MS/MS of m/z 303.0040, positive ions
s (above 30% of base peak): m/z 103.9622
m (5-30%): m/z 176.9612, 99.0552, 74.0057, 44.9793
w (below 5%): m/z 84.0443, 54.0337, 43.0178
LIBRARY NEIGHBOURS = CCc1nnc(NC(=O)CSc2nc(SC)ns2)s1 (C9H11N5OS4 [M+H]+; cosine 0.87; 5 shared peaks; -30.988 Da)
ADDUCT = [M+H]+
FORMULA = C9H10N4O2S3
NAME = Acetamide, N-(5-methyl-3-isoxazolyl)-2-[[3-(methylthio)-1,2,4-thiadiazol-5-yl]thio]-
SMILES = CSc1nsc(SCC(=O)Nc2cc(C)on2)n1
INSTRUMENT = Orbitrap ID-X
COLLISION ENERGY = NCE 60%
